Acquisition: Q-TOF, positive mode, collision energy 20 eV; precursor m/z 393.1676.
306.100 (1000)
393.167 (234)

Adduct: [M+H]+
Candidate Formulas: C10H29N6O6PS (-0.9 ppm), C20H20N6O3 (+1.6 ppm), C12H24F4N6O2S (-3.7 ppm), C12H27F2N4O6P (-8.4 ppm); 128 CHNOPSFCl formulas within 10 ppm
Formula: C20H20N6O3
Fragments: 306.100 C16H12N5O2+
Neutral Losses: C4H9NO (morpholine) to 306.100
Smiles: Cc1ccc(NC(=O)c2ccnc(-n3cncn3)c2)cc1C(=O)N1CCOCC1
